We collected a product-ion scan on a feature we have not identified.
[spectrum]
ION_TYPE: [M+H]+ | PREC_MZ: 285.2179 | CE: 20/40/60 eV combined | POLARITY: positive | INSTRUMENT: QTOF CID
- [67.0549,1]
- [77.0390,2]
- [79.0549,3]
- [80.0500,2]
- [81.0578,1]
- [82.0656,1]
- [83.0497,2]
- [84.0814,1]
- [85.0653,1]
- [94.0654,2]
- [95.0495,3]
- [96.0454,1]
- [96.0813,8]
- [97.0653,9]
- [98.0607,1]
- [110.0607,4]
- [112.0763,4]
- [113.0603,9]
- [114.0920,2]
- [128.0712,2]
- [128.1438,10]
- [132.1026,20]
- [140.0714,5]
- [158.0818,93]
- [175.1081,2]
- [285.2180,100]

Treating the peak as [M+H]+ leaves a neutral of 285.2179 - 1.0073 = 284.2106 Da.
4 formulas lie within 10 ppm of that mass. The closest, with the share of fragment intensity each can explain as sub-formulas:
C15H28N2O3 +2.2 ppm, 97%
C13H25FN6 -6.5 ppm, 17%
C15H28F4 -7.4 ppm, 0%
C8H25FN8O2 +7.6 ppm, 16%
Peak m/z 132.1026 is consistent with C6H14NO2+, a subformula of C15H28N2O3 but not of C13H25FN6.
Formula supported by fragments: C15H28N2O3, +2.2 ppm, RDBE 3.
Can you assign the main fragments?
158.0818 C7H12NO3+, loss of C8H17N
140.0714 C7H10NO2+, loss of C8H19NO
132.1026 C6H14NO2+, loss of C9H15NO
128.1438 C8H18N+, loss of C7H11NO3
113.0603 C6H9O2+, loss of C9H20N2O
97.0653 C6H9O+, loss of C9H20N2O2
96.0813 C6H10N+, loss of C9H19NO3
Our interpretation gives rac-(3R,4R)-3,4-bis(hydroxymethyl)-N-{[1-(2-methylpropyl)cyclopropyl]methyl}pyrrolidine-1-carboxamide (C15H28N2O3): CC(C)CC1(CNC(=O)N2CC(CO)C(CO)C2)CC1
